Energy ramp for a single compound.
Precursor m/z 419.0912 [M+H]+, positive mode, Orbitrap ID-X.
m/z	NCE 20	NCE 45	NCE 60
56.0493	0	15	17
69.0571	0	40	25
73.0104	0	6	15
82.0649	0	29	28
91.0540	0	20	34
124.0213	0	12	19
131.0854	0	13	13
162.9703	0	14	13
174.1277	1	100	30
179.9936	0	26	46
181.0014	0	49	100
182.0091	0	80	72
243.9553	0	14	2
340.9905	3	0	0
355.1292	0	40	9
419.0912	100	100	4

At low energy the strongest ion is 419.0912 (C20H23N2O2S3+), but at high energy 181.0014 (C8H7NS2+) outgrows it.
1. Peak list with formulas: 243.9553 C8H6NO2S3+; 182.0091 C8H8NS2+; 181.0014 C8H7NS2+; 179.9936 C8H6NS2+; 174.1277 C12H16N+; 131.0854 C10H11+; 124.0213 C6H6NS+; 91.0540 C7H7+
2. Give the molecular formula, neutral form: C20H22N2O2S3
3. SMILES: Cc1csc(-c2csc(S(=O)(=O)N3CCC(Cc4ccccc4)CC3)c2)n1
4. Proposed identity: 4-BENZYL-1-{[4-(4-METHYL-1,3-THIAZOL-2-YL)THIOPHEN-2-YL]SULFONYL}PIPERIDINE
